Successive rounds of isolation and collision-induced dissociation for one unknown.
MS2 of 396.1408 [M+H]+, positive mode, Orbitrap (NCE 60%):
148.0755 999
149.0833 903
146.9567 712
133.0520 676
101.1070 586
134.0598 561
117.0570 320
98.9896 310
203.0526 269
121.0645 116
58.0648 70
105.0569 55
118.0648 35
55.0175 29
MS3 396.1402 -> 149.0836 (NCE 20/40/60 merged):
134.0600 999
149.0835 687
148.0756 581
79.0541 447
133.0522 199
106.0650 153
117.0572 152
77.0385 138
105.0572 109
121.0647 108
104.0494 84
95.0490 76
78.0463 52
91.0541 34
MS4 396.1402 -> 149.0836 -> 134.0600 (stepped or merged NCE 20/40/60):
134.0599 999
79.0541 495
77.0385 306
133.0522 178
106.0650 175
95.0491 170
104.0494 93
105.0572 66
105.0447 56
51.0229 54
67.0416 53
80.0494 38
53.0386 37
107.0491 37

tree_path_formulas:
C18H26N3O3S2+ -(C9H15N2O2S2)-> C9H11NO+ -(CH3)-> C8H8NO+
Question: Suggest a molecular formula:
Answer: C18H25N3O3S2
Question: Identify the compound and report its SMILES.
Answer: COc1ccc(C(CNS(=O)(=O)c2cccs2)N2CCN(C)CC2)cc1
